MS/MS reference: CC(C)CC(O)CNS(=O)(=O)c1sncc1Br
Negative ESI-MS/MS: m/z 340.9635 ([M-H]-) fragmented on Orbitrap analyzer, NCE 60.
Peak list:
134.891 | 100 / 161.901 | 36 C3HBrNS- / 64.970 | 29 HO2S- / 78.918 | 16 Br- / 63.962 | 5 O2S-
